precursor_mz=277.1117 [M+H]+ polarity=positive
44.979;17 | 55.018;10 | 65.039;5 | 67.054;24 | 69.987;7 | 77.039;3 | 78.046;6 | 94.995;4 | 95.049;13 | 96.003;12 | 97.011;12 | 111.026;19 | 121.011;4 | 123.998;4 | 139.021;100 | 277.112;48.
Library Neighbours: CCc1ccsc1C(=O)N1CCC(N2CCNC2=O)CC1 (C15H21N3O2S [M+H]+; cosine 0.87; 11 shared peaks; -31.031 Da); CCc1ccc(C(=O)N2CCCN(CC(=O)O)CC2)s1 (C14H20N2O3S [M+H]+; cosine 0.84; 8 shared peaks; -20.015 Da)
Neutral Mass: 276.1045
Formula: C13H16N4OS
Fragments: 139.021 C7H7OS+, 111.026 C6H7S+, 96.003 C5H4S+
Smiles: CCc1ccsc1C(=O)Nc1nnc(C)n1C1CC1
Instrument: Orbitrap ID-X, MSn scans merged into one pseudo-MS2
Collision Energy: stepped or merged NCE 20/30/40/60
